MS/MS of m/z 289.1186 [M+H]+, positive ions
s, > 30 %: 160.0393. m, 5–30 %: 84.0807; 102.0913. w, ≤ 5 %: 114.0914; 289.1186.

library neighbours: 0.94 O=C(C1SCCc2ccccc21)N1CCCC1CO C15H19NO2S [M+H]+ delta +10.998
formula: C15H16N2O4
fragments: 160.0393 C9H6NO2+, 102.0913 C5H12NO+, 84.0807 C5H10N+
rdbe: 9
groups: amide; imide; alcohol; benzene ring
smiles: CCC1(O)CN(C(=O)CN2C(=O)c3ccccc3C2=O)C1
instrument: Orbitrap ID-X
collision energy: 30% (normalized)
